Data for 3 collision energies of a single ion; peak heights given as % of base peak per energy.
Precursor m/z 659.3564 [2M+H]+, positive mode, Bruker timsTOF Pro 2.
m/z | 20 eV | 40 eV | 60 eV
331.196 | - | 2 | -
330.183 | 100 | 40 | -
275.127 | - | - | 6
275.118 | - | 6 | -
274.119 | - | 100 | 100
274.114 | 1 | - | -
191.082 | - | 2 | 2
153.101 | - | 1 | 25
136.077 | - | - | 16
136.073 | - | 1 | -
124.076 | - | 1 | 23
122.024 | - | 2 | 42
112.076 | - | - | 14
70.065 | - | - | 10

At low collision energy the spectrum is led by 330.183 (C18H24N3O3+); at high energy, 274.119 (C14H16N3O3+) takes over.
Question: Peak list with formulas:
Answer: 330.183 C18H24N3O3+, 274.119 C14H16N3O3+, 153.101 C8H13N2O+, 136.077 C8H10NO+, 124.076 C7H10NO+, 122.024 C6H4NO2+, 112.076 C6H10NO+, 70.065 C4H8N+
Question: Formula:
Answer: C18H23N3O3
Question: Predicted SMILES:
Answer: Cc1cc(C2CCCN2C(=O)c2ccc(OCC(C)C)nc2)on1
